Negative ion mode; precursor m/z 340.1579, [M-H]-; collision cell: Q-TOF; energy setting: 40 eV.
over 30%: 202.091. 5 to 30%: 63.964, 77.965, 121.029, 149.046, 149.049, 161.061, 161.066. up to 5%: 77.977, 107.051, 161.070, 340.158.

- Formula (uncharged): C17H27NO4S
- Elemental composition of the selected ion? C17H26NO4S-
- MS2 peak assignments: 202.091 C9H16NO2S-; 161.061 C10H9O2-; 63.964 O2S-
- Which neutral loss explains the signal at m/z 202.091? C8H10O2
- RDBE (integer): 5
- Structure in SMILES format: c1c(OC)ccc(OC)c1C(C)NS(=O)(=O)CC1CCCCC1
